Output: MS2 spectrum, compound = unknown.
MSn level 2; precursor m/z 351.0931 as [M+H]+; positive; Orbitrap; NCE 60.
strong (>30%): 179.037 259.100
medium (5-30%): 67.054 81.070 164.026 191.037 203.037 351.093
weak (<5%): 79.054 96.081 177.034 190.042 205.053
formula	C17H19ClN2O2S
smiles	C1C2(CCCN(c3ccnc4cc(Cl)ccc34)C2)CCS1(=O)=O
